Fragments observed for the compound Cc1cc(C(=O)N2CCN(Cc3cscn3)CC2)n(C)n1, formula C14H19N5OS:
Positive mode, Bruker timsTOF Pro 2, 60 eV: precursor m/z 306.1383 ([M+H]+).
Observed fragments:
70.995 / 21
83.061 / 3
84.068 / 3
98.007 / 32
123.056 / 100
132.069 / 2
Collision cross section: 177.2
